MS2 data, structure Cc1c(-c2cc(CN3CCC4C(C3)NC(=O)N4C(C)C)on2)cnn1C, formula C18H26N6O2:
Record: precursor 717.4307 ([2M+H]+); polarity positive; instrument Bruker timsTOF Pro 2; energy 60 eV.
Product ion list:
196.1451 100
176.0832 43
359.2195 27
154.0976 6
148.0845 4
233.1398 4
136.0886 3
150.1017 2
